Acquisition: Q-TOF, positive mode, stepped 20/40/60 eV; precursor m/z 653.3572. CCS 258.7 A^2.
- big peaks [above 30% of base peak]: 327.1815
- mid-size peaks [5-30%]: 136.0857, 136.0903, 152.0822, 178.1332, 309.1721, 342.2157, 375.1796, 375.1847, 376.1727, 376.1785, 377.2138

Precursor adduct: [2M+H]+. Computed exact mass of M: 326.1743. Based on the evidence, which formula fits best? C18H22N4O2. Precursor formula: C36H45N8O4+. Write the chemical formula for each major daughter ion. 327.1815 C18H23N4O2+, 309.1721 C18H21N4O+, 136.0857 C7H10N3+. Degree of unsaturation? 10. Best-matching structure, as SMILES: O=C(NCCc1nnc2n1CCC2)c1ccc(OCC2CC2)cc1.
